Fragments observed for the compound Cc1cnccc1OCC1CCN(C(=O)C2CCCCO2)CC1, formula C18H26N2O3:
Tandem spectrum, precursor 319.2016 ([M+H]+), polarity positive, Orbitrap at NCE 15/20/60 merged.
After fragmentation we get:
minor (0-5%) | 182.1538
intermediate (5-30%) | 319.2014 110.0596 67.0538 57.0695
dominant (30-100%) | 210.1488 98.0960 85.0644
